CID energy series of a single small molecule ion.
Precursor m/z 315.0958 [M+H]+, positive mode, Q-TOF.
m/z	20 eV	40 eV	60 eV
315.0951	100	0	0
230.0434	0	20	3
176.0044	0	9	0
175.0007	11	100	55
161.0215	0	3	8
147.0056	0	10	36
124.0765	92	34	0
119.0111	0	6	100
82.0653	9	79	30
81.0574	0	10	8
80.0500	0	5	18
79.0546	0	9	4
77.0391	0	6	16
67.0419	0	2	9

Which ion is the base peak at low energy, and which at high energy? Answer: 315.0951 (C14H14F3N2O3+) and 119.0111 (C5H2F3+), respectively.
Question: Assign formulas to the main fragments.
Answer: 175.0007 C7H2F3O2+; 147.0056 C6H2F3O+; 119.0111 C5H2F3+; 82.0653 C5H8N+; 81.0574 C5H7N+; 80.0500 C5H6N+; 77.0391 C6H5+
Question: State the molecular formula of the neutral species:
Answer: C14H13F3N2O3
Question: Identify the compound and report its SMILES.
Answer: Cc1noc(C)c1C(C)NC(=O)c1cc(F)c(F)c(O)c1F
